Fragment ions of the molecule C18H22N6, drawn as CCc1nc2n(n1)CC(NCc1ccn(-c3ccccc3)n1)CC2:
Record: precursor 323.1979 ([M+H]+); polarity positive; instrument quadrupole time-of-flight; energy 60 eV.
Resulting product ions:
77.0387 (51, C6H5+), 89.0390 (9), 90.0468 (10), 103.0546 (28), 104.0503 (9), 116.0500 (49), 117.0576 (70), 128.0498 (14, C9H6N+), 129.0575 (4), 130.0656 (94), 140.0498 (3, C10H6N+), 142.0530 (2, C9H6N2+), 150.1027 (5, C8H12N3+), 155.0611 (10, C10H7N2+), 156.0688 (16, C10H8N2+), 157.0768 (100, C10H9N2+)
